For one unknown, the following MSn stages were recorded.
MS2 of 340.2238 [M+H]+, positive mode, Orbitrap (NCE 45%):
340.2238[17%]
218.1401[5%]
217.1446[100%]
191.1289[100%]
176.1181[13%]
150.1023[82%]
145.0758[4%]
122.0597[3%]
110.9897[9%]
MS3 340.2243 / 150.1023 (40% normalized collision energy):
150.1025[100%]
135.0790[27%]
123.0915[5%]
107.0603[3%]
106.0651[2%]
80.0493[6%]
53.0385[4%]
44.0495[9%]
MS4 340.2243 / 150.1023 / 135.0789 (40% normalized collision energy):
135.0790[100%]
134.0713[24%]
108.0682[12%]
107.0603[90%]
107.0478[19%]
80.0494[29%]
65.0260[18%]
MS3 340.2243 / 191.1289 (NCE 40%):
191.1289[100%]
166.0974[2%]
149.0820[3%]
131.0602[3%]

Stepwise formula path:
C18H26N7+, minus C10H14N4 gives C8H12N3+, minus CH3 gives C7H9N3+
C18H26N7+, minus C8H11N3 gives C10H15N4+
FORMULA: C18H25N7
SMILES: CCc1cc(N2CCN(c3nccc(N4CCCC4)n3)CC2)ncn1
